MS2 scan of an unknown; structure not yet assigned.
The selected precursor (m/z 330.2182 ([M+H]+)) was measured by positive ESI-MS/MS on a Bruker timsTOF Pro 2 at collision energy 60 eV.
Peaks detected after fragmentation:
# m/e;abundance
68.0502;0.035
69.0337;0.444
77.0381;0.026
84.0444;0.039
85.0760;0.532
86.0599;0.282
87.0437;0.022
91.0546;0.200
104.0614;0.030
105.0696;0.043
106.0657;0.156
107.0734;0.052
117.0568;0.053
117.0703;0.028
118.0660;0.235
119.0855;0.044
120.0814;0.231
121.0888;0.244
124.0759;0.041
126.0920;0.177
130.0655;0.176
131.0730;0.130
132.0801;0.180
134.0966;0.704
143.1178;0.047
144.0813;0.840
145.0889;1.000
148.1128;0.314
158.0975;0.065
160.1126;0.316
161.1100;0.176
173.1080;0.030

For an [M+H]+ ion, the uncharged species has mass 330.2182 - 1.0073 = 329.2109 Da.
Formula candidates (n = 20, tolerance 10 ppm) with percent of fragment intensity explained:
C12H27N9S -0.3 ppm, 75%
C19H27N3O2 +1.8 ppm, 97%
C12H24FN9O +6.5 ppm, 85%
C14H25F2N7 -9.2 ppm, 72%
C15H23N9 +10.0 ppm, 88%
With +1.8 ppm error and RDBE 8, C19H27N3O2 fits the fragments better than the alternatives.
Proposed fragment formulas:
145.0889 C10H11N+, loss of C9H17N2O2
144.0813 C10H10N+, loss of C9H18N2O2
134.0966 C9H12N+, loss of C10H16N2O2
85.0760 C4H9N2+, loss of C15H19NO2
69.0337 C4H5O+, loss of C15H23N3O
Portions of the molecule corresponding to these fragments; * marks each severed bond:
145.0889 *c1ccccc1N(C)CC(*)C
144.0813 *c1ccccc1N(C)CC(*)C
134.0966 *Cc1ccccc1N(C)C*
69.0337 *C(=O)C1CC1
The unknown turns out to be N-[4-(1,3-dimethyl-2,3,4,5-tetrahydro-1H-1,4-benzodiazepin-4-yl)-4-oxobutyl]cyclopropanecarboxamide; its formula is C19H27N3O2 and its SMILES is CC1CN(C)c2ccccc2CN1C(=O)CCCNC(=O)C1CC1.
